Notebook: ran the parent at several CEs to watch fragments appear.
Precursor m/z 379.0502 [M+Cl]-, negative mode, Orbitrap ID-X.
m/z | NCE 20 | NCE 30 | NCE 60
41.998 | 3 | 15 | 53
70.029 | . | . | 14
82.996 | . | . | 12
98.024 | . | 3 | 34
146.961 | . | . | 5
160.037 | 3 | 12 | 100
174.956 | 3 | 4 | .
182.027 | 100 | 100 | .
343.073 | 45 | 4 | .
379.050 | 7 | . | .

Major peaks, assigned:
343.073 C15H14F3N2O2S-, 182.027 C8H8NO2S-, 98.024 C4H4NO2-, 82.996 C4H3S-, 70.029 C3H4NO-, 41.998 CNO-
Empirical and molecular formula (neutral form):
C15H15F3N2O2S
What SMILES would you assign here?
CC(O)(CNC(=O)Nc1cccc(C(F)(F)F)c1)c1cccs1
